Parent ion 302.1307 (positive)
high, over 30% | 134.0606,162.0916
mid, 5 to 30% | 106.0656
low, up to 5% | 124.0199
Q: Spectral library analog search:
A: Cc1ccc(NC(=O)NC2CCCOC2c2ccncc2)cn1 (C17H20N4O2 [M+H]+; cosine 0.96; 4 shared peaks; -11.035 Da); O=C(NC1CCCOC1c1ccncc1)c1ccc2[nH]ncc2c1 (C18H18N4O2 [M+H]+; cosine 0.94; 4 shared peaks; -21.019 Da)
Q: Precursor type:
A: [M+H]+
Q: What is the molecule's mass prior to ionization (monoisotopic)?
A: 301.1227
Q: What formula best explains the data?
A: C16H16FN3O2
Q: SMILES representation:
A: O=C(NC1CCCOC1c1ccncc1)c1ccncc1F
Q: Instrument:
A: Bruker timsTOF Pro 2
Q: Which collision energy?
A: 40 eV
Q: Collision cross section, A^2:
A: 170.6
